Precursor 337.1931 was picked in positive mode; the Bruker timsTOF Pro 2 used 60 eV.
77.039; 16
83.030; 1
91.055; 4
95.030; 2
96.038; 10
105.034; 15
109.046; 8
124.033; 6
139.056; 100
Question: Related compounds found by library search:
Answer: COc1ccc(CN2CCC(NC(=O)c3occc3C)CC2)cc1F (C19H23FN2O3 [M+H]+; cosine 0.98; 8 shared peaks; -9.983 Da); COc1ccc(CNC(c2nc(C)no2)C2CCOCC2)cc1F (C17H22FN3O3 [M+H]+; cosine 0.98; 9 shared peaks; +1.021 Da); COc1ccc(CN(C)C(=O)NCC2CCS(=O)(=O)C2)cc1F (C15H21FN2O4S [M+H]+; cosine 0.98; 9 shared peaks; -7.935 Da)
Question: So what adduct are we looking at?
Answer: [M+H]+
Question: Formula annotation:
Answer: C18H25FN2O3
Question: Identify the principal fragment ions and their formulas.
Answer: 139.056 C8H8FO+, 124.033 C7H5FO+, 109.046 C7H6F+, 96.038 C6H5F+
Question: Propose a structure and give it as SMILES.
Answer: COc1ccc(CN2CCC(C(O)C(=O)NC3CC3)CC2)cc1F
